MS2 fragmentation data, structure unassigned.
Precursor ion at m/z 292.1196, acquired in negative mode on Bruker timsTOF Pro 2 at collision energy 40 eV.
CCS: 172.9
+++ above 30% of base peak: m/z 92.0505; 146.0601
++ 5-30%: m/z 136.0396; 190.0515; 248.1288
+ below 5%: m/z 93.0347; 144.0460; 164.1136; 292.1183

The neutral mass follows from [M-H]- as 292.1196 + 1.0073 = 293.1269 Da.
We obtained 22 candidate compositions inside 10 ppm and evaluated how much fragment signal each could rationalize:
C15H19NO5 +1.9 ppm, 99%
C8H17ClFN9 -3.7 ppm, 97%
C8H16FN7O4 +7.2 ppm, 99%
Tie-break: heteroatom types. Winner C15H19NO5 (+1.9 ppm, RDBE 7); runner-up C8H16FN7O4 needs more element kinds.
Explained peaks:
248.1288 C14H18NO3-, loss of carbon dioxide (CO2)
190.0515 C10H8NO3-, loss of C5H10O2
146.0601 C9H8NO-, loss of C6H10O4
136.0396 C7H6NO2-, loss of C8H12O3
92.0505 C6H6N-, loss of C9H12O5
Which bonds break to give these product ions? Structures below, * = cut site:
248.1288 *c1ccc(NC(=O)C(C)OCC2CCCO2)cc1
190.0515 *C(C)C(=O)Nc1ccc(C(=O)O)cc1
146.0601 *c1ccc(NC(=O)C(*)C)cc1
136.0396 *Nc1ccc(C(=O)O)cc1
Everything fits 4-{2-[(oxolan-2-yl)methoxy]propanamido}benzoic acid, C15H19NO5, SMILES CC(OCC1CCCO1)C(=O)Nc1ccc(C(=O)O)cc1.
